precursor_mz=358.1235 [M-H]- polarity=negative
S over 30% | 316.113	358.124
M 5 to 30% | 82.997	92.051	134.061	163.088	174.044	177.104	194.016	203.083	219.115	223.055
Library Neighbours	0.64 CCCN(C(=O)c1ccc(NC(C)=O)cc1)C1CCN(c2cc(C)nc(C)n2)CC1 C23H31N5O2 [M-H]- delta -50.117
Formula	C18H21N3O3S
Fragments	316.113 C16H18N3O2S-, 219.115 C12H15N2O2-, 203.083 C11H11N2O2-, 194.016 C8H6N2O2S-, 177.104 C10H13N2O-
Smiles	C(NC(=O)CN(CC)C(=O)c1cccc(NC(C)=O)c1)c1cccs1
Instrument	Bruker timsTOF Pro 2
Collision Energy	20/40/60 eV combined
Ccs	182.6
